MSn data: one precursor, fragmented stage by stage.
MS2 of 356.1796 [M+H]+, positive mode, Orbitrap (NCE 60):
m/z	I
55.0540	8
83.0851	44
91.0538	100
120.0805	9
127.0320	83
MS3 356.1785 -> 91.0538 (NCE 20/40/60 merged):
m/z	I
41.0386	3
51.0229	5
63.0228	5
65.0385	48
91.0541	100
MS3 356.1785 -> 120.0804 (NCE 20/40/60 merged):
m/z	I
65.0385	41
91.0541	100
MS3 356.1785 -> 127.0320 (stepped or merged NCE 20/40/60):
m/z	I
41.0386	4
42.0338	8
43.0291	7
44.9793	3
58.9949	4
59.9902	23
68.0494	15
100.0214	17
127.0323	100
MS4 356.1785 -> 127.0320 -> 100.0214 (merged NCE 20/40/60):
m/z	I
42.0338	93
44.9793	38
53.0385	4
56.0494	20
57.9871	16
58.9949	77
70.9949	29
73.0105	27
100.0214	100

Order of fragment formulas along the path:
C20H26N3OS+ -(C13H19N3OS)-> C7H7+
C20H26N3OS+ -(C12H16N2OS)-> C8H10N+
C20H26N3OS+ -(C15H19NO)-> C5H7N2S+ -(CHN)-> C4H6NS+
Molecular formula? C20H25N3OS. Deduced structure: O=C(Nc1nc2c(s1)CN(Cc1ccccc1)CC2)C1CCCCC1. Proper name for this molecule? N-{5-BENZYL-4H,5H,6H,7H-[1,3]THIAZOLO[5,4-C]PYRIDIN-2-YL}CYCLOHEXANECARBOXAMIDE.
